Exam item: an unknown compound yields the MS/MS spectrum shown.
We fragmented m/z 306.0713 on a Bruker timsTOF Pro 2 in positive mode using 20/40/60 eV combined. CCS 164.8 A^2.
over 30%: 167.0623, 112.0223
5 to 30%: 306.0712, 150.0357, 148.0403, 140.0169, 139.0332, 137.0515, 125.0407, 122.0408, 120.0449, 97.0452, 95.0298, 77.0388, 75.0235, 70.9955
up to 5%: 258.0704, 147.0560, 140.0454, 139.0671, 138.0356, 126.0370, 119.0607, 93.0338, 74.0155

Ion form [M+H]+; neutral M computed as 306.0713 - 1.0073 = 305.0640.
formula_candidates=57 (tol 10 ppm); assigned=C14H12FN3O2S; error=+2.0 ppm; rdbe=10
Top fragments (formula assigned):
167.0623 C8H8FN2O+, loss of C6H5NOS
125.0407 C7H6FO+, loss of C7H7N3OS
97.0452 C6H6F+, loss of C8H7N3O2S
95.0298 C6H4F+, loss of C8H9N3O2S
77.0388 C6H5+, loss of C8H8FN3O2S; phenyl
Result: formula C14H12FN3O2S, SMILES Cc1nc(Cc2nc(COc3ccccc3F)no2)cs1
